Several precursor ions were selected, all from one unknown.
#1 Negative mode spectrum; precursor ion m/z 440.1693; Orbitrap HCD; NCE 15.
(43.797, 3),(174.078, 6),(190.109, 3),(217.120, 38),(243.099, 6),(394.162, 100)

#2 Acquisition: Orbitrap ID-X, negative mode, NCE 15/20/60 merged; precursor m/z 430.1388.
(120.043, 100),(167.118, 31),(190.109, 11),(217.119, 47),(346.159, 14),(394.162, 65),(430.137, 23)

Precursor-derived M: 395.1711 from 440.1693 as [M+HCOO]-, 395.1694 from 430.1388 as [M+Cl]-.
{"formula": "C19H21N7O3", "fragments": "from the [M+HCOO]- precursor, 394.162 C19H20N7O3-", "name": "N-(2,3-DIHYDRO-1,4-BENZODIOXIN-6-YL)-4-{3-METHYL-[1,2,4]TRIAZOLO[4,3-B]PYRIDAZIN-7-YL}PIPERAZINE-1-CARBOXAMIDE", "smiles": "c1(NC(=O)N2CCN(c3cnn4c(C)nnc4c3)CC2)ccc2c(c1)OCCO2"}
